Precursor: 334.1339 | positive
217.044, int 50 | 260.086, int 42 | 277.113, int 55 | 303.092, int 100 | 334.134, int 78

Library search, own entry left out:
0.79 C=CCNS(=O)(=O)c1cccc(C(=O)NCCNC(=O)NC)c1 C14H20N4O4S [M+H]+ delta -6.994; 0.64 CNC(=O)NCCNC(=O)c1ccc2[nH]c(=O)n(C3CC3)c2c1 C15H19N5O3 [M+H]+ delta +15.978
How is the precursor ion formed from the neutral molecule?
[M+H]+
Deduce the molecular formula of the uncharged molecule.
C15H19N5O2S
Q: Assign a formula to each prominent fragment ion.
303.092 C14H15N4O2S+, 277.113 C13H17N4OS+, 260.086 C13H14N3OS+, 217.044 C11H9N2OS+
Suggested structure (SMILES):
N(CCNC(=O)c1cccc(-n2ccnc2SC)c1)C(=O)NC
Instrument:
Bruker timsTOF Pro 2
CE:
20 eV
Collision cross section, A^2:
184.5
